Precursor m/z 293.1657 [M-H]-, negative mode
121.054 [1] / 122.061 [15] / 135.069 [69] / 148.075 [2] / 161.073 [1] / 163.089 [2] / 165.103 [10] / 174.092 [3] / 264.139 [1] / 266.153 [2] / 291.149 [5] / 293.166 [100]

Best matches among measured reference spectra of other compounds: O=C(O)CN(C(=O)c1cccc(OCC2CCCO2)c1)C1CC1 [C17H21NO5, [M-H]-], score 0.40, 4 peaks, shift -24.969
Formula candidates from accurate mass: C19H22N2O (-0.8 ppm), C11H24ClFN6 (-1.8 ppm), C9H23FN8S (-7.0 ppm); 14 CHNOPSFCl formulas within 10 ppm
Best-fit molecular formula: C19H22N2O
Major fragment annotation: 165.103 C9H13N2O-; 135.069 C8H9NO-; 122.061 C7H8NO-
Common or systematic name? [(4-methoxy-3,5-dimethylpyridin-2-yl)methyl](1-phenylbut-3-yn-1-yl)amine
Annotation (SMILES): C#CCC(NCc1ncc(C)c(OC)c1C)c1ccccc1
Which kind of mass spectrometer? Bruker timsTOF Pro 2
Which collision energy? 20 eV
Collision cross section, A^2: 197.6
